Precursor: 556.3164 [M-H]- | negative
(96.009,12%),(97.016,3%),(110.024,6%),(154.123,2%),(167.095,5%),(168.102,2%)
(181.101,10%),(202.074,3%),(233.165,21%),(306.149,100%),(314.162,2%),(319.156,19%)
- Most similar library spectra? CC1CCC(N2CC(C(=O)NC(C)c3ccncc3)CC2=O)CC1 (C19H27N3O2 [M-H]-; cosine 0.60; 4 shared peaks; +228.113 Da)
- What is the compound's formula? C34H43N3O4
- Which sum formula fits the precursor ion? C34H42N3O4-
- Annotation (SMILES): Cc1cc(CCCC(CC(=O)NO)C(=O)NC(C(=O)NC(C)c2ccccc2)C(C)(C)C)ccc1-c1ccccc1
- MS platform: Orbitrap ID-X
- Which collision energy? 60% (normalized)
